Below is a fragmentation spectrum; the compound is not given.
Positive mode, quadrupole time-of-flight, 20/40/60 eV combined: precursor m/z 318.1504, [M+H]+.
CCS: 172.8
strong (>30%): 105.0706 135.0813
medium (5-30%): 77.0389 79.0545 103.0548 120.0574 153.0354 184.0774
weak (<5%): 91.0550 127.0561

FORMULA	C18H20FNO3
SMILES	c1(OC)ccccc1C(C)N(C)C(=O)c1ccc(OC)c(F)c1
